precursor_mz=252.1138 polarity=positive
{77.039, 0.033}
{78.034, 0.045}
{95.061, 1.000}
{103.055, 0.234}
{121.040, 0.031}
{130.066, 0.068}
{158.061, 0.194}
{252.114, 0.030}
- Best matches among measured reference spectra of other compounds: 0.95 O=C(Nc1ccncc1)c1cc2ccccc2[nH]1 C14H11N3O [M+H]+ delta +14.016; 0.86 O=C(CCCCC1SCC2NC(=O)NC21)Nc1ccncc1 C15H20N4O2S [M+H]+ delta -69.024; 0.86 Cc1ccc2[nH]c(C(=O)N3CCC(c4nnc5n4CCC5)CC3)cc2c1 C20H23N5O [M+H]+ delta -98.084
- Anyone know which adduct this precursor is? [M+H]+
- Empirical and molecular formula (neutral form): C15H13N3O
- Anything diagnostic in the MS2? 77.039 = phenyl
- Please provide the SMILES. c1c(C)ccc2cc(C(=O)Nc3ccncc3)[nH]c12
- Instrument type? Bruker timsTOF Pro 2
- Energy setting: 20/40/60 eV combined
- CCS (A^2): 164.5
